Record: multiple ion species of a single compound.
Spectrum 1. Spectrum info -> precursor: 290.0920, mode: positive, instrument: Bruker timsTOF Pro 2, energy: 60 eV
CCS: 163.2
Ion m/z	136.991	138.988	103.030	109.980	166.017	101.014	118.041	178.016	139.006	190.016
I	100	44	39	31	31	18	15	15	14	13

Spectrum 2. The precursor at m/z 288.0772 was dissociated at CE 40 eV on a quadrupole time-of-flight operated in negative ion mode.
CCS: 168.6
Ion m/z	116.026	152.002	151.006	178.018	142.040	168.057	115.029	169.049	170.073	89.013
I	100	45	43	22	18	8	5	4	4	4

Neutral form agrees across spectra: 289.0847 from 290.0920 as [M+H]+; 289.0845 from 288.0772 as [M-H]-.
{"formula": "C12H12ClN7", "fragments": "from the [M-H]- precursor, 178.018 C8H5ClN3-, 152.002 C6H3ClN3-, 151.006 C7H4ClN2-, 142.040 C8H4N3-, 116.026 C6H2N3-", "smiles": "N#Cc1cnc(N2CCCC(c3nnn[nH]3)C2)c(Cl)c1"}
